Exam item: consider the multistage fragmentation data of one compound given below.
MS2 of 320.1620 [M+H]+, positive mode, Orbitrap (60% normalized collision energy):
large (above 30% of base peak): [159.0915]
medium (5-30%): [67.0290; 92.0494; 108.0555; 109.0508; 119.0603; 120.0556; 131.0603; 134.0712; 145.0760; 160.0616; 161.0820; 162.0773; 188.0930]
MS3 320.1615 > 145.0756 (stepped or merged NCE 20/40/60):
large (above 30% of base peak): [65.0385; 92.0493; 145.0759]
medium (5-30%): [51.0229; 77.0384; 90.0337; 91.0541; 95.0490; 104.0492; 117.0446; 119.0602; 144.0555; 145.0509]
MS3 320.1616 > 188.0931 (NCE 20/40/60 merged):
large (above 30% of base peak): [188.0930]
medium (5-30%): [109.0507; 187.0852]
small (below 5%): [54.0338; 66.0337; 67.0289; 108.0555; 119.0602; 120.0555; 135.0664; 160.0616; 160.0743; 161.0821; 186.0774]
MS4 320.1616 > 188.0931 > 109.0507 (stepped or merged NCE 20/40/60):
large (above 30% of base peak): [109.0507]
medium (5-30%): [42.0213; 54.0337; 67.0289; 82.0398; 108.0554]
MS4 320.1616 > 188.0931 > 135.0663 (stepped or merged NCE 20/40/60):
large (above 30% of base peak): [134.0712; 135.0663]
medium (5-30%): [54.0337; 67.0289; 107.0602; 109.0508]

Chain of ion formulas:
C17H18N7+ -(C8H9N5)-> C9H9N2+
C17H18N7+ -(C8H8N2)-> C9H10N5+ -(C3H3N)-> C6H7N4+
From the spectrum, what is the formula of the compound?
C17H17N7
What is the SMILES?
Cc1cc(N2CC(n3c(C)nc4ccccc43)C2)n2ncnc2n1
